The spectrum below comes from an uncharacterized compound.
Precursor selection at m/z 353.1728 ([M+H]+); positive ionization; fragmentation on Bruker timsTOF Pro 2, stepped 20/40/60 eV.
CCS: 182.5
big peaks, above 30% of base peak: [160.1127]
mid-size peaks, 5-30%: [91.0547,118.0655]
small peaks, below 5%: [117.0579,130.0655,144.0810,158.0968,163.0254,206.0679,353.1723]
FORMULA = C18H20N6O2
SMILES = CN(Cc1ccccc1N1CCCC1)C(=O)c1n[nH]c2c(=O)[nH]cnc12
